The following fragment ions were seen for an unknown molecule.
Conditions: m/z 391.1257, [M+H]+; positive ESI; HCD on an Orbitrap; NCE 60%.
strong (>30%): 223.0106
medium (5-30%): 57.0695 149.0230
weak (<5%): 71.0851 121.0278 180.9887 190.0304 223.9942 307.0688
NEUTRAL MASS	390.1184
PRECURSOR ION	C18H23N4O2S2+
DIAGNOSTIC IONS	57.0695 = butyl cation
FORMULA	C18H22N4O2S2
RDBE	10
SMILES	CC(C)CC(=O)Nc1nc2cc3sc(NC(=O)CC(C)C)nc3cc2s1
